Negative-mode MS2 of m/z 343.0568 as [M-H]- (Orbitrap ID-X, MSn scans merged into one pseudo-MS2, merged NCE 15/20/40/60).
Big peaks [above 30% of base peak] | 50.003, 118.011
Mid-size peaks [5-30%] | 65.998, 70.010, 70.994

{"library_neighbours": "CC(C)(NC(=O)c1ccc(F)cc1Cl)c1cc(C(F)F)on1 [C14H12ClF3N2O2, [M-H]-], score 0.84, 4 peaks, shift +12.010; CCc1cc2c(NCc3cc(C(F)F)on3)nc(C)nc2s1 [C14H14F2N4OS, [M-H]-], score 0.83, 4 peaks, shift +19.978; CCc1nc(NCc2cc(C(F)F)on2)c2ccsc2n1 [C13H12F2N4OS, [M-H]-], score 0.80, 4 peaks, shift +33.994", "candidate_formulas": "C14H14F2N2O4S (-0.5 ppm), C14H20ClF3S2 (-1.8 ppm), C9H17F4O7P (-2.1 ppm), C15H7F3N6O (+2.1 ppm), C9H9F5N6O3 (-4.5 ppm); 60 CHNOPSFCl formulas within 5 ppm", "formula": "C14H14F2N2O4S", "smiles": "O=S(=O)(NCc1cc(C(F)F)on1)c1ccc2c(c1)CCCO2"}
